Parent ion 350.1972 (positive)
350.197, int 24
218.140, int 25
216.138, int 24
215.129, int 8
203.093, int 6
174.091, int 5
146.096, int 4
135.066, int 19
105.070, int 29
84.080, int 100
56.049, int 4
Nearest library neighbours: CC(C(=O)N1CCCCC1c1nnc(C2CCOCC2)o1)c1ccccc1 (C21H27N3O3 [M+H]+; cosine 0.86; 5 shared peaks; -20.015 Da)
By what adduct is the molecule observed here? [M+H]+
So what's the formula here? C20H23N5O
Deduce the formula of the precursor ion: C20H24N5O+
Detected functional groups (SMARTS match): amide; benzene ring; pyridine; piperidine
Assigned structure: CC(C(=O)N1CCC(Nc2cccn3ncnc23)CC1)c1ccccc1
What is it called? 2-PHENYL-1-[4-({[1,2,4]TRIAZOLO[1,5-A]PYRIDIN-8-YL}AMINO)PIPERIDIN-1-YL]PROPAN-1-ONE
MS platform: Orbitrap ID-X
Collision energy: NCE 30
